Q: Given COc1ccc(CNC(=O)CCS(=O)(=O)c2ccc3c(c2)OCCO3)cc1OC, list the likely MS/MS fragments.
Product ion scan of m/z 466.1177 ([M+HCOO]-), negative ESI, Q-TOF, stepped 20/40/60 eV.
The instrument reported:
peak_list <- data.frame(mz = c(135.044, 199.007, 420.111),
  intensity = c(22, 91, 100),
  assignment = c("C8H7O2-", "C8H7O4S-", "C20H22NO7S-"))
